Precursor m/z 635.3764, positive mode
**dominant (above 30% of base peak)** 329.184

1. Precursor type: [2M+Na]+
2. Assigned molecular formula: C17H26N2O3
3. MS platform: Bruker timsTOF Pro 2
4. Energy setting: 20 eV
5. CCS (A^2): 263.2
